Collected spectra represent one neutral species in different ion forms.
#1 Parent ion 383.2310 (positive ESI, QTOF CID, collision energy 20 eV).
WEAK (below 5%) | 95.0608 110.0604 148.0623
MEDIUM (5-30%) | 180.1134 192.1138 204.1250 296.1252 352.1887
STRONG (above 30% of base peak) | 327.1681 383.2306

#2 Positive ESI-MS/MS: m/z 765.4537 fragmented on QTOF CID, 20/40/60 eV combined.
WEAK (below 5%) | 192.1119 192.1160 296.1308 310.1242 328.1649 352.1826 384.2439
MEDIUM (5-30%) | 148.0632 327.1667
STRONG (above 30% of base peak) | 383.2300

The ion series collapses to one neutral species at 382.2237 from 383.2310 as [M+H]+; 382.2232 from 765.4537 as [2M+H]+.
formula	C19H26N8O
fragments	from the [2M+H]+ precursor, 383.2300 C19H27N8O+, 327.1667 C15H19N8O+, 148.0632 C6H6N5+
smiles	CN1C(=O)CC(CNc2ncnc3c2cnn3C(C)(C)C)C1c1cnn(C)c1
